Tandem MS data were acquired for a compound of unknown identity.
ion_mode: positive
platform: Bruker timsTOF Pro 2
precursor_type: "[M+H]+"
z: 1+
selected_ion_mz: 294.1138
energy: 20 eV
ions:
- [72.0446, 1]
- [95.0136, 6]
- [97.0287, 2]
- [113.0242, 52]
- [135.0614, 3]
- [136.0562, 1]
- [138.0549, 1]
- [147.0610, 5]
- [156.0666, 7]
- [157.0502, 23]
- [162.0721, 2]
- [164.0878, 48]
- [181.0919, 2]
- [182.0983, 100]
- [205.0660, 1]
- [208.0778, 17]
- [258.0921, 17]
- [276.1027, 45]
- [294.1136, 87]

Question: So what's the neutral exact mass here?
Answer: 293.1063
Question: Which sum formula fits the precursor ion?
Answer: C15H17FNO4+
Question: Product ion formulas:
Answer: 276.1027 C15H15FNO3+, 258.0921 C15H13FNO2+, 208.0778 C11H11FNO2+, 182.0983 C10H13FNO+, 164.0878 C10H11FN+, 157.0502 C7H9O4+, 147.0610 C10H8F+
Question: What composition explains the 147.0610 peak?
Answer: C10H8F+
Question: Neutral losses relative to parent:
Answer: H2O (water) to 276.1027; H4O2 (two waters) to 258.0921
Question: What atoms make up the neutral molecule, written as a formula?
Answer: C15H16FNO4
Question: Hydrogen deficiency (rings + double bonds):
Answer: 8
Question: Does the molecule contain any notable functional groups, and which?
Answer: carboxylic acid; amide; benzene ring; morpholine; aryl fluoride
Question: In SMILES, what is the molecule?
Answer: Fc1ccc(C2CN(C(=O)C3(C(=O)O)CC3)CCO2)cc1
